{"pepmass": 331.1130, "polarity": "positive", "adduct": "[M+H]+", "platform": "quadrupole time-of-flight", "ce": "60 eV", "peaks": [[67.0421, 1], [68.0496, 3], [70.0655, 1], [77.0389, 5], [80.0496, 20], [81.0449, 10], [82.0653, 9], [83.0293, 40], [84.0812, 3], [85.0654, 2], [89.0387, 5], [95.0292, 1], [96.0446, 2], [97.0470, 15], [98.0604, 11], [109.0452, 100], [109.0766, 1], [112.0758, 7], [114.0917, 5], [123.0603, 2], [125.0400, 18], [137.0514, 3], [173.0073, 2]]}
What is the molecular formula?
C14H19FN2O4S
What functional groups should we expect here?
amide; methoxy; sulfonamide; benzene ring; pyrrolidine; aryl fluoride
Molecular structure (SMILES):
COCC1(C(N)=O)CCCN1S(=O)(=O)c1ccc(C)cc1F
